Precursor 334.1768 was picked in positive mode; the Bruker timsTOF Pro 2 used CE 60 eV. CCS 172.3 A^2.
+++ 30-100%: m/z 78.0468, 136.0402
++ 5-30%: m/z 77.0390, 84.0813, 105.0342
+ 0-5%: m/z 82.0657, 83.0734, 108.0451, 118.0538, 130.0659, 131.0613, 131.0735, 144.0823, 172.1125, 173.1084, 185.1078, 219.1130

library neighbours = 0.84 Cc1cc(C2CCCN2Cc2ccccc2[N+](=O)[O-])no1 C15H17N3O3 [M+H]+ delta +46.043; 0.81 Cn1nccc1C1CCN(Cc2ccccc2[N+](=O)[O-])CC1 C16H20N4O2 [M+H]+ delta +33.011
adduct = [M+H]+
neutral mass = 333.1689
formula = C17H23N3O4
groups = amide, tertiary amine, nitro, benzene ring, piperidine, morpholine
smiles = O=C(C1CCCCN1Cc1ccccc1[N+](=O)[O-])N1CCOCC1
